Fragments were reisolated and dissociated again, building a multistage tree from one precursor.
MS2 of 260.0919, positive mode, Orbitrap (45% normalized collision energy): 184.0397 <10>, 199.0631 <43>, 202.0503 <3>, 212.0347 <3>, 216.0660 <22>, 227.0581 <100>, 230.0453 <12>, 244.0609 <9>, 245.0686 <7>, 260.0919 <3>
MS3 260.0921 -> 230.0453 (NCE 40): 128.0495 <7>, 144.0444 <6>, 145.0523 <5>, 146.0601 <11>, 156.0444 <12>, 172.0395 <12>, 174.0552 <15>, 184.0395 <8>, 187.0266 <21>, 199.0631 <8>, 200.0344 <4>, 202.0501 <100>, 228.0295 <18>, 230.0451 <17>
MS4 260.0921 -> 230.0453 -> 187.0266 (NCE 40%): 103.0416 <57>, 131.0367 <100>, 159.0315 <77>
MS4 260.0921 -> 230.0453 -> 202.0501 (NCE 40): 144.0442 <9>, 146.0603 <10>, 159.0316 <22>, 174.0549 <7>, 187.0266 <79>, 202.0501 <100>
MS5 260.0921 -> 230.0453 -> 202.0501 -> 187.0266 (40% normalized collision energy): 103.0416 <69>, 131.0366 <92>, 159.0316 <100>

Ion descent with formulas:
C14H14NO4+ -(C2H6)-> C12H8NO4+ -(C2H3O)-> C10H5NO3+
C14H14NO4+ -(C2H6)-> C12H8NO4+ -(CO)-> C11H8NO3+ -(CH3)-> C10H5NO3+
What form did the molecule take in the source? [M+H]+. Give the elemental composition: C14H13NO4. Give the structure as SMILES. COc1ccc2c(OC)c3ccoc3nc2c1OC. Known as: Skimmianine. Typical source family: Rutaceae.
